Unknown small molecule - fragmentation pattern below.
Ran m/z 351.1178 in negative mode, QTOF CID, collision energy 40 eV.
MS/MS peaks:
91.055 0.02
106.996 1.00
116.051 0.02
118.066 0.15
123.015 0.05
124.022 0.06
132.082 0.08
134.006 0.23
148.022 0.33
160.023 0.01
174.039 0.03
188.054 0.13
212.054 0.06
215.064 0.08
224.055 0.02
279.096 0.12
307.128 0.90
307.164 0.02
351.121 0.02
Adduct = [M-H]-
Formula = C20H20N2O2S
Groups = carboxylic acid, tertiary amine, benzene ring, piperidine, thiazole
Smiles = O=C(O)c1ccc(CN2CCC(c3nc4ccccc4s3)CC2)cc1
